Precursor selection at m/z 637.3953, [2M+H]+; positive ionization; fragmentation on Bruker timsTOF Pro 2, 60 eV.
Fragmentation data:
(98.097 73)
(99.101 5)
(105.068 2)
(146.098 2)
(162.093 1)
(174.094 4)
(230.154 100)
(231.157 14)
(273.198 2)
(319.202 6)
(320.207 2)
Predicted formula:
C18H26N2O3
What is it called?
2-[methyl({1-[2-(4-methylphenyl)acetyl]azepan-4-yl})amino]acetic acid
Elucidated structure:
Cc1ccc(CC(=O)N2CCCC(N(C)CC(=O)O)CC2)cc1
